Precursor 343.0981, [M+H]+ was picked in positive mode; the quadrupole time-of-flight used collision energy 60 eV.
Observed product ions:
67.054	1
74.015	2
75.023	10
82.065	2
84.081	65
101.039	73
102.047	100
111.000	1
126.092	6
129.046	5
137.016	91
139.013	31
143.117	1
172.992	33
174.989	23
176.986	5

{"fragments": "137.016 C8H6Cl+; 102.047 C8H6+; 101.039 C8H5+", "formula": "C16H20Cl2N2O2", "smiles": "CC(=O)NC1CCCN(C(=O)C(C)c2c(Cl)cccc2Cl)C1"}
